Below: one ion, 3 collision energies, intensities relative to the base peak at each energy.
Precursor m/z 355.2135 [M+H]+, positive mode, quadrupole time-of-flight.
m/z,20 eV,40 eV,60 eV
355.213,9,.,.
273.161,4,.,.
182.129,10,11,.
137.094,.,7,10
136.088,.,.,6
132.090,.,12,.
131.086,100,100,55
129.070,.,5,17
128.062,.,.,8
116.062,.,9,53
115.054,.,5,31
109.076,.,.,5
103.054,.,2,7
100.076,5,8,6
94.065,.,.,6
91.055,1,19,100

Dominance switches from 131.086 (C10H11+) to 91.055 (C7H7+) across the collision energy range.
FRAGMENTS: 182.129 C9H16N3O+; 131.086 C10H11+; 129.070 C10H9+; 116.062 C9H8+; 115.054 C9H7+; 91.055 C7H7+
FORMULA: C20H26N4O2
SMILES: Cn1cc(C2(C)CN(C(=O)NCc3ccc(C4CC4)cc3)CCO2)cn1
